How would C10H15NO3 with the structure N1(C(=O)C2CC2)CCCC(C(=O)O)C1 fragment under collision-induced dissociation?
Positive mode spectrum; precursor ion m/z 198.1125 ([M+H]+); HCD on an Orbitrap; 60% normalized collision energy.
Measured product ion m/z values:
130.0860 : 5 [C6H12NO2+], 112.0754 : 24 [C6H10NO+], 84.0804 : 100 [C5H10N+], 69.0695 : 3 [C5H9+]
69.0331 : 67 [C4H5O+], 56.0492 : 14 [C3H6N+], 55.0540 : 5 [C4H7+], 41.0384 : 17 [C3H5+]
